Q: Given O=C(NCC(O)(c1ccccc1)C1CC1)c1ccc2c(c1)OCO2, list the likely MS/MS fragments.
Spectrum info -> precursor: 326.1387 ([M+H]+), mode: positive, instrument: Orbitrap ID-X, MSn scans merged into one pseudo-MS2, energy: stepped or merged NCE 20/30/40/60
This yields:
149.023 100% / 65.038 73% / 121.028 28% / 308.128 5% / 139.039 3% / 63.023 2%
